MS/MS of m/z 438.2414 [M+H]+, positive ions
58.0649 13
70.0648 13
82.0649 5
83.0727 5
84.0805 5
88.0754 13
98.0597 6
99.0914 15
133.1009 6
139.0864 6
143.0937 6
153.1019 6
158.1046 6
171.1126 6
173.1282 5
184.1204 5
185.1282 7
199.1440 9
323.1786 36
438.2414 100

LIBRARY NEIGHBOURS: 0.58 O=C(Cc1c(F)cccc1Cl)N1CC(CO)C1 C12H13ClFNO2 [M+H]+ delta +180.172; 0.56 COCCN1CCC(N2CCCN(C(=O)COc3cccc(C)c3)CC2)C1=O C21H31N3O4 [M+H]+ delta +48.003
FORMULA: C22H35N3O4S
SMILES: COCCN1CCC(N2CCCN(S(=O)(=O)c3c(C)c(C)cc(C)c3C)CC2)C1=O
NAME: 1-(2-METHOXYETHYL)-3-[4-(2,3,5,6-TETRAMETHYLBENZENESULFONYL)-1,4-DIAZEPAN-1-YL]PYRROLIDIN-2-ONE
INSTRUMENT: Orbitrap ID-X, MSn scans merged into one pseudo-MS2
COLLISION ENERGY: NCE 20/40/45/60 merged
